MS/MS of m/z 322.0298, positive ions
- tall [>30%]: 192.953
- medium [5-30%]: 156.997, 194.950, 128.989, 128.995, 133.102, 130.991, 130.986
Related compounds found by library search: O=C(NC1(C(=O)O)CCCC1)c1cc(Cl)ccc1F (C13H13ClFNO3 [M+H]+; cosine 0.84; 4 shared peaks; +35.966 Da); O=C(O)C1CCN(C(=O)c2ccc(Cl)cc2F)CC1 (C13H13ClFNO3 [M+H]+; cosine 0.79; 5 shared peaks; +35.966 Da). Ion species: [M+H]+. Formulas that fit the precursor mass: C14H12NO4PS (+0.2 ppm), C12H13ClFNO4S (-3.9 ppm), C10H6F3N3O6 (+5.2 ppm), C11H11ClF2N3O2P (-6.3 ppm), C14H9FNO5P (+7.1 ppm); 81 CHNOPSFCl formulas within 10 ppm. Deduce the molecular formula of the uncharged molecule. C12H13ClFNO4S. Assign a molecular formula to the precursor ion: C12H14ClFNO4S+. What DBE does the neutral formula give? 6. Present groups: carboxylic acid; sulfonamide; benzene ring; aryl fluoride; aryl chloride. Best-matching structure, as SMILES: O=C(O)CN(CC1CC1)S(=O)(=O)c1cccc(Cl)c1F. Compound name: 2-[N-(cyclopropylmethyl)-3-chloro-2-fluorobenzenesulfonamido]acetic acid. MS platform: Bruker timsTOF Pro 2. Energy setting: 40 eV. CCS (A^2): 165.0.
